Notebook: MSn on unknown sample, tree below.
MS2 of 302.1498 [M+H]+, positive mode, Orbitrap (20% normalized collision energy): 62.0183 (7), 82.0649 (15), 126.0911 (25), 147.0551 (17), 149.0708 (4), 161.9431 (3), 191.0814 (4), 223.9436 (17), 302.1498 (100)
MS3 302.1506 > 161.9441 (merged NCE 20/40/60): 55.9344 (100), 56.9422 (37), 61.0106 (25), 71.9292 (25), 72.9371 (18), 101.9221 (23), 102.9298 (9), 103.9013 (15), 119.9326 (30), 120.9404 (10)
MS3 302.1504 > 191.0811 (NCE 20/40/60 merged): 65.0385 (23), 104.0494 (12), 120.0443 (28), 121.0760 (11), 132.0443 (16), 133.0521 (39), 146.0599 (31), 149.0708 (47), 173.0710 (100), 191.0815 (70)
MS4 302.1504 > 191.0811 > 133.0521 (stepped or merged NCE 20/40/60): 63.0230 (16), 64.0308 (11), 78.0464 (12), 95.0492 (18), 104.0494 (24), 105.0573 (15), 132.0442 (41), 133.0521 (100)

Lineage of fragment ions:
C16H20N3O3+ -(C6H9NO)-> C10H11N2O2+ -(C2H4NO)-> C8H7NO+
1. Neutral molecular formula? C16H19N3O3
2. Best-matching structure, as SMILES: c1ccc2c(c1)OCC(c1noc(CC3CCNCC3)n1)O2
